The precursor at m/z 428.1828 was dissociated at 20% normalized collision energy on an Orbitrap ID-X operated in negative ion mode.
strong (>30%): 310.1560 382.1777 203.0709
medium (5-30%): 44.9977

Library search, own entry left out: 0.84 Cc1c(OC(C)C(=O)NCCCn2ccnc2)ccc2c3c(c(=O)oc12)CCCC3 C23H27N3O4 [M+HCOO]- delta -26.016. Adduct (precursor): [M+HCOO]-. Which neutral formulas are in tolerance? C21H25N3O4 (+0.2 ppm), C11H23F2N9O4 (+1.3 ppm), C14H25N9O2S (-1.6 ppm), C13H29N5O6S (+1.9 ppm); 34 CHNOPSFCl formulas within 5 ppm. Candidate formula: C21H25N3O4. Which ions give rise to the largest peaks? 382.1777 C21H24N3O4-; 310.1560 C18H20N3O2-; 203.0709 C12H11O3-. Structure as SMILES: CCCc1cc(=O)oc2cc(OC(C)C(=O)NCCCn3ccnc3)ccc12.
